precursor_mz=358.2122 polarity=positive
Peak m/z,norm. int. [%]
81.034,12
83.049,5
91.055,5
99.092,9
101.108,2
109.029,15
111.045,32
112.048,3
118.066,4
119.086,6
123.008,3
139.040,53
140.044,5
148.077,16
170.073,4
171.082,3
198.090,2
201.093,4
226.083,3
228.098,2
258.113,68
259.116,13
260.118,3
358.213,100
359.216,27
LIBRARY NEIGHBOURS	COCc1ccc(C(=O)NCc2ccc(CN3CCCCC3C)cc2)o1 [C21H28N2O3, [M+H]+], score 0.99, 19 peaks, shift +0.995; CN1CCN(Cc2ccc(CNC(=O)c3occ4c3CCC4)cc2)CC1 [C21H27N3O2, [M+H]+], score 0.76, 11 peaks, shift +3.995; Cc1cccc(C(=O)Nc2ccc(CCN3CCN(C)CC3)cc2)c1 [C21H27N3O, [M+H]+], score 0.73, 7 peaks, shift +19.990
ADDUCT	[M+H]+
NEUTRAL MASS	357.2052
FORMULA	C20H27N3O3
FRAGMENTS	258.113 C15H16NO3+, 139.040 C7H7O3+, 111.045 C6H7O2+
DIAGNOSTIC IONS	91.055 = benzyl/tropylium
SMILES	COCc1ccc(C(=O)NCc2ccc(CN3CCN(C)CC3)cc2)o1
NAME	5-(methoxymethyl)-N-({4-[(4-methylpiperazin-1-yl)methyl]phenyl}methyl)furan-2-carboxamide
INSTRUMENT	Bruker timsTOF Pro 2
COLLISION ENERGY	20/40/60 eV combined
CCS	180.6
